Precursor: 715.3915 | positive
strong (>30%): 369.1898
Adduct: [2M+Na]+
Formula: C18H26N4O3
Instrument: Bruker timsTOF Pro 2
Collision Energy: 40 eV
Ccs: 273.0
